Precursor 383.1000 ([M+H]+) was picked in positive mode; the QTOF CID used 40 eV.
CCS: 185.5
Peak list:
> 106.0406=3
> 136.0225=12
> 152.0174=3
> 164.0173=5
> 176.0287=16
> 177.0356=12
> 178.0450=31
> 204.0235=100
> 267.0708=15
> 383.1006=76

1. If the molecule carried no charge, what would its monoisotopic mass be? 382.0922
2. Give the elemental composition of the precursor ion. C19H19N4OS2+
3. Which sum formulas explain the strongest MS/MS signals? 267.0708 C14H11N4S+; 204.0235 C9H6N3OS+; 177.0356 C10H9OS+; 176.0287 C8H6N3S+; 164.0173 C8H6NOS+; 152.0174 C7H6NOS+; 136.0225 C7H6NS+
4. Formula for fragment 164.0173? C8H6NOS+
5. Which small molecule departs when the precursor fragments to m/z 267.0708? C5H8OS
6. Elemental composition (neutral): C19H18N4OS2
7. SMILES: Cc1nc(-c2ncccn2)sc1C(=O)N1CCC(C)Sc2ccccc21
8. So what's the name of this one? 2-methyl-5-[4-methyl-2-(pyrimidin-2-yl)-1,3-thiazole-5-carbonyl]-2,3,4,5-tetrahydro-1,5-benzothiazepine
